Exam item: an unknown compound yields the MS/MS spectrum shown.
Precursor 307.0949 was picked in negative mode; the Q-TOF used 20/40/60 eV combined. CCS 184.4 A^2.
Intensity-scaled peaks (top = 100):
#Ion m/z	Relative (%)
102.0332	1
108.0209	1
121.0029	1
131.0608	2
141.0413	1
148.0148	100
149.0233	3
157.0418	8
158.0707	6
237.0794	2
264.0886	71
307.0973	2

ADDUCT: [M-H]-
NEUTRAL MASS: 308.1022
PRECURSOR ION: C15H11N6O2-
FRAGMENTS: 264.0886 C14H10N5O-; 158.0707 C9H8N3-; 148.0148 C6H2N3O2-
NEUTRAL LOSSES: CHNO (isocyanic acid) to 264.0886
FORMULA: C15H12N6O2
RDBE: 13
GROUPS: amide; benzene ring; pyrazole
SMILES: n1ccnc(C(N)=O)c1C(=O)Nc1cnn(-c2ccccc2)c1
